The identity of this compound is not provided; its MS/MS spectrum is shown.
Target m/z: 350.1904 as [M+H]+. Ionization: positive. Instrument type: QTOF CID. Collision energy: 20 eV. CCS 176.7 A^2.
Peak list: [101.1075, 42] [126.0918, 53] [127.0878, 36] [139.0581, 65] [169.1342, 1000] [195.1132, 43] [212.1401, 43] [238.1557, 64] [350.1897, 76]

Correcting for [M+H]+, the parent compound comes out at 350.1904 - 1.0073 = 349.1831 Da.
Elemental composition C18H27N3O2S (+2.1 ppm, RDBE 7), picked from 39 formulas within 10 ppm.
My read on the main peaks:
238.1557 C12H20N3O2+, loss of C6H8S
212.1401 C10H18N3O2+, loss of C8H10S
195.1132 C10H15N2O2+, loss of C8H13NS
169.1342 C9H17N2O+, loss of C9H11NOS
139.0581 C8H11S+, loss of C10H17N3O2
127.0878 C6H11N2O+, loss of C12H17NOS
126.0918 C7H12NO+, loss of C11H16N2OS
101.1075 C5H13N2+, loss of C13H15NO2S
Verdict: Cc1ccc(CC(C)NC(=O)N2CCCN(C(=O)C3CC3)CC2)s1 (formula C18H27N3O2S).
